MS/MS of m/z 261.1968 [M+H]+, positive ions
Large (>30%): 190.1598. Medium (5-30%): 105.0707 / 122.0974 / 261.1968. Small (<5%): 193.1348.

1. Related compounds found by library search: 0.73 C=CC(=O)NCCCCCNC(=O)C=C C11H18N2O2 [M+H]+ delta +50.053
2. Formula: C16H24N2O
3. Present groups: amide, primary amine, benzene ring
4. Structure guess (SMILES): CC(N)C(=O)N(CCc1ccccc1)C1CCCC1
5. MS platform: Bruker timsTOF Pro 2
6. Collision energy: 20 eV
7. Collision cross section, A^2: 161.5
